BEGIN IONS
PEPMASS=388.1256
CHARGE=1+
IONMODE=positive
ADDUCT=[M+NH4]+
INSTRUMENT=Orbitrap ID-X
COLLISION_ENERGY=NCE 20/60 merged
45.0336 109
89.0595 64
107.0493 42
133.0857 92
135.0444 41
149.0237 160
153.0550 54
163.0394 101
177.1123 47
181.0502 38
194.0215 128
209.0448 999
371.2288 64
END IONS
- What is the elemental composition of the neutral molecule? C16H18O10
- Best-matching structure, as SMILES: COc1cc2ccc(=O)oc2c(OC2OC(CO)C(O)C(O)C2O)c1O
- Name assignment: Fraxin
